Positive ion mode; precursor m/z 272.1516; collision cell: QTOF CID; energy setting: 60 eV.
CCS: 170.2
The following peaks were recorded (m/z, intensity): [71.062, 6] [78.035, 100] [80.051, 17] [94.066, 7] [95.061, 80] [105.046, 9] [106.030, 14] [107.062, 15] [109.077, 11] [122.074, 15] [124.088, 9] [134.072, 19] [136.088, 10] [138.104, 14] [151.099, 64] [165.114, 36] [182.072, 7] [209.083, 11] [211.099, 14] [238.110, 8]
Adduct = [M+H]+
Formula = C14H17N5O
Smiles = c1(CNC(=O)c2ccncc2)cc(C)nc(N(C)C)n1
